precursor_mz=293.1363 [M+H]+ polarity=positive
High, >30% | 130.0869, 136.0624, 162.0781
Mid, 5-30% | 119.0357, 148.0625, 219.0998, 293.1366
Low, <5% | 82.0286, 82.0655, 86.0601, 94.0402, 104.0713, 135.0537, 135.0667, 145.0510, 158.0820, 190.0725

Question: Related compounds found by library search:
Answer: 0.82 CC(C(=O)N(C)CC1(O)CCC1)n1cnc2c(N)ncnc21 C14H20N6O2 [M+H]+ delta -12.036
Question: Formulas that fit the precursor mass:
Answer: C12H16N6O3 (+2.2 ppm), C11H21ClN4O3 (-4.1 ppm), C13H25O3PS (+9.7 ppm); 28 CHNOPSFCl formulas within 10 ppm
Question: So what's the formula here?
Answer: C12H16N6O3
Question: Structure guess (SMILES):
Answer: CC(C(=O)N1CC(O)(CO)C1)n1cnc2c(N)ncnc21
Question: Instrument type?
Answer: Bruker timsTOF Pro 2
Question: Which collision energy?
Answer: 40 eV
Question: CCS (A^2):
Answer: 173.8
